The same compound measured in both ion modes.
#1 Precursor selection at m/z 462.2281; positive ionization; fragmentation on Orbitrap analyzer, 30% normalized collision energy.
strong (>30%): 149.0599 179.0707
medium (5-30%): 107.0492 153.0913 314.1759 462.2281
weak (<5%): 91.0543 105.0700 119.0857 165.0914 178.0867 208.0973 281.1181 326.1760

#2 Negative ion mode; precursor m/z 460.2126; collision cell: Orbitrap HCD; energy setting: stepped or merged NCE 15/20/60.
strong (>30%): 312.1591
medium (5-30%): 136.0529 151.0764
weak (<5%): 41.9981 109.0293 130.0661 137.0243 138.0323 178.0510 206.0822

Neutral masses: 461.2208 from 462.2281 as [M+H]+; 461.2199 from 460.2126 as [M-H]-.
Anyone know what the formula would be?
C28H31NO5
Main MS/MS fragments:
from the [M-H]- precursor, 312.1591 C19H22NO3-; 151.0764 C9H11O2-; 136.0529 C8H8O2-
In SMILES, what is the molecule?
C(C(=O)O)c1ccc(CN(CCCc2ccccc2)C(=O)c2cc(OC)c(C)c(OC)c2)cc1
